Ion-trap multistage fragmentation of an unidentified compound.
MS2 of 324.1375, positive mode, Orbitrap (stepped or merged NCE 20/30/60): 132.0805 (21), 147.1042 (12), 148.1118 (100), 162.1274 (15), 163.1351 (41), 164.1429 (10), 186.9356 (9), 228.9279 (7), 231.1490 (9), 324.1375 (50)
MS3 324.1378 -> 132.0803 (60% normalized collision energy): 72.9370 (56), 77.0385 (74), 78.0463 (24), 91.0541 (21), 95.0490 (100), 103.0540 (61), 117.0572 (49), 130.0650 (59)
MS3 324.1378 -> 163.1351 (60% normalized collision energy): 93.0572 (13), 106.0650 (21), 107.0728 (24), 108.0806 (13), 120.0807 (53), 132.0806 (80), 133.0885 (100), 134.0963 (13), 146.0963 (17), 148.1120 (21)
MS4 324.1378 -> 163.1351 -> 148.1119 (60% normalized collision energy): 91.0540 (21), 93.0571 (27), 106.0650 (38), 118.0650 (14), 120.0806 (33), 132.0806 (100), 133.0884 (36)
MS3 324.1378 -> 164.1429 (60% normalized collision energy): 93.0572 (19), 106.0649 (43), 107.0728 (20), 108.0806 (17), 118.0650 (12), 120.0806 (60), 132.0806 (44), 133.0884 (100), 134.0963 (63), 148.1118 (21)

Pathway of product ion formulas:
C15H22N3O3S+ -(C4H5N2O3S)-> C11H17N+ -(CH3)-> C10H14N+
C15H22N3O3S+ -(C4H4N2O3S)-> C11H18N+
Q: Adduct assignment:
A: [M+H]+
Q: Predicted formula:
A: C15H21N3O3S
Q: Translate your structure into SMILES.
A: Cc1onc(N)c1S(=O)(=O)N(C)c1ccc(C(C)(C)C)cc1
